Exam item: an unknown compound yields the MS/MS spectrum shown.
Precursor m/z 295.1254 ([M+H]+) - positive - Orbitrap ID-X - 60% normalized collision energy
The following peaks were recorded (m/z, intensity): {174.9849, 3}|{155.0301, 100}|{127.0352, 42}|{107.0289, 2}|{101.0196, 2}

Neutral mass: 294.1180
Q: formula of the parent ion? C15H17F2N2O2+
MS2 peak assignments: 155.0301 C8H5F2O+, 127.0352 C7H5F2+
Note: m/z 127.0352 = C7H5F2+
If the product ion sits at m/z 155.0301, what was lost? C7H12N2O
Formula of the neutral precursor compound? C15H16F2N2O2
Unsaturation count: 8
Annotated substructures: amide; lactam; benzene ring; piperazine; aryl fluoride
Structural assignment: Cc1cc(F)c(C(=O)N2CCN3C(=O)CCC3C2)cc1F
